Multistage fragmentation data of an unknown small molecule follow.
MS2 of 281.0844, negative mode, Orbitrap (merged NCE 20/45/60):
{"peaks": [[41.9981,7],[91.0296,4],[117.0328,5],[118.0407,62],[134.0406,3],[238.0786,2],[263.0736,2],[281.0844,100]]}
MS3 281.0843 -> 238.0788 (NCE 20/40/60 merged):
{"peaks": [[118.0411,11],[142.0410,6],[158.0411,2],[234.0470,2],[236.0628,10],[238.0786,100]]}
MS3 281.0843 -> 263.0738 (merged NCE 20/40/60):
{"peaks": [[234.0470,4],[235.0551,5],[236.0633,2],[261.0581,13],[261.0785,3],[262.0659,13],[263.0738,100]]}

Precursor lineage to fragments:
C15H10FN4O- -(CHNO)-> C14H9FN3-
C15H10FN4O- -(H2O)-> C15H8FN4-
{"adduct": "[M-H]-", "formula": "C15H11FN4O", "smiles": "c1cc2c(cc1F)N(C(=O)c1ccnc3nc[nH]c13)CC2"}
